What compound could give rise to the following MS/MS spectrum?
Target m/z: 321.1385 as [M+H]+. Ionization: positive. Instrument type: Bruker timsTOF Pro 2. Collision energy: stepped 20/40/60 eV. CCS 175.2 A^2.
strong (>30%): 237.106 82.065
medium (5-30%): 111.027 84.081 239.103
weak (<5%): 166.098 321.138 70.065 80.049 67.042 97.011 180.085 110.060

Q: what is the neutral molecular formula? C15H20N4O2S. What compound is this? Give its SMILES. Cc1nc(C2CCCN2CC(=O)NCCc2ccsc2)no1.
